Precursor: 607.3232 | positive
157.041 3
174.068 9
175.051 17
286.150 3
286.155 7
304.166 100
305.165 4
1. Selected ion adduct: [2M+H]+
2. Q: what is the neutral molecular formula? C16H21N3O3
3. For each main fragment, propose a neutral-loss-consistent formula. 304.166 C16H22N3O3+, 286.155 C16H20N3O2+, 175.051 C9H7N2O2+, 157.041 C9H5N2O+
4. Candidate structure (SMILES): O=C(NC1CCC(CO)CC1)c1cccc2[nH]c(CO)nc12
5. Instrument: Bruker timsTOF Pro 2
6. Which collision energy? 20/40/60 eV combined
7. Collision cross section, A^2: 246.8
